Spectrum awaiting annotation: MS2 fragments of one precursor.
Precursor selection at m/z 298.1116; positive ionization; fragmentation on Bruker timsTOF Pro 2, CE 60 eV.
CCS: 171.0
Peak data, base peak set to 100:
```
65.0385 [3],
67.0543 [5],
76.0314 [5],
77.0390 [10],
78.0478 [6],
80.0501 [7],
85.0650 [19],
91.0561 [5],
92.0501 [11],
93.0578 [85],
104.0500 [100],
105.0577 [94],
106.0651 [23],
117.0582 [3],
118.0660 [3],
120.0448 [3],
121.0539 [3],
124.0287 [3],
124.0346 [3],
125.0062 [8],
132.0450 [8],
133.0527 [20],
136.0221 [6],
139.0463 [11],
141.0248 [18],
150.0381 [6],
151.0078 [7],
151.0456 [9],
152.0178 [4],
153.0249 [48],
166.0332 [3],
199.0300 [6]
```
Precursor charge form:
[M+H]+
Empirical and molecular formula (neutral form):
C14H19NO4S
Suggested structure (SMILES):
CS(=O)c1cccc(NC(=O)COCC2CCCO2)c1
Identified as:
N-(3-methanesulfinylphenyl)-2-[(oxolan-2-yl)methoxy]acetamide
